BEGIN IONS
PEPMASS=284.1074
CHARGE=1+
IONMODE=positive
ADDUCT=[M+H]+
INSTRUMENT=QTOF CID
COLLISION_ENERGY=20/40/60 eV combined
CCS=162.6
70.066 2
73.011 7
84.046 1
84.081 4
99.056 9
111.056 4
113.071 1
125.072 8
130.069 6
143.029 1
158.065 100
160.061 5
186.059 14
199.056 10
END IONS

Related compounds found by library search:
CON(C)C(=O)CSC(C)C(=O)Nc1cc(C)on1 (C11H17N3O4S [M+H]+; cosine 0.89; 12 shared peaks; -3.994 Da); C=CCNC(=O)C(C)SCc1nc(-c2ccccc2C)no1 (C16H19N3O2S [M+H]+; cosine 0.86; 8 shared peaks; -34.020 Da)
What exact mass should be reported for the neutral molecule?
283.0991
Which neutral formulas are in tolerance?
C17H14FNO2 (-2.6 ppm), C9H16ClF2N5O (-3.6 ppm), C12H17N3O3S (+3.7 ppm), C11H20Cl2FN3 (-6.0 ppm); 31 CHNOPSFCl formulas within 10 ppm
Determine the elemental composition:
C12H17N3O3S
Can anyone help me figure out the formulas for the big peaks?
199.056 C8H11N2O2S+; 186.059 C8H12NO2S+; 158.065 C7H12NOS+; 130.069 C6H12NS+; 125.072 C6H9N2O+; 111.056 C5H7N2O+; 99.056 C4H7N2O+; 73.011 C3H5S+
Functional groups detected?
amide; thioether
Can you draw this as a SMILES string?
Cc1cc(NC(=O)C(C)SCC(=O)NC2CC2)no1
